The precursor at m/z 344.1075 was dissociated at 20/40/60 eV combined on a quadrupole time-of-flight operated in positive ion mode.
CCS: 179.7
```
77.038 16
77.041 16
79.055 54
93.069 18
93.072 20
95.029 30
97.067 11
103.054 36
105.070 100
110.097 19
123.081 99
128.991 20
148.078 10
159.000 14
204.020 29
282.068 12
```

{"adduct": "[M+H]+", "candidate_formulas": "C25H13NO (+1.5 ppm), C16H19ClFNO4 (+4.5 ppm), C12H23FNO5PS (-4.8 ppm), C14H21ClF3NOS (+5.2 ppm), C12H18ClN7OS (+5.9 ppm); 77 CHNOPSFCl formulas within 10 ppm", "formula": "C16H19ClFNO4", "fragments": "204.020 C11H7ClNO+, 128.991 C6H3ClF+, 110.097 C7H12N+, 105.070 C8H9+, 103.054 C8H7+, 95.029 C6H4F+, 93.069 C7H9+, 77.038 C6H5+", "name": "2-(4-chloro-3-fluorophenoxy)-N-[(1R,3R)-3-hydroxy-7-oxaspiro[3.5]nonan-1-yl]acetamide", "smiles": "O=C(COc1ccc(Cl)c(F)c1)NC1CC(O)C12CCOCC2"}
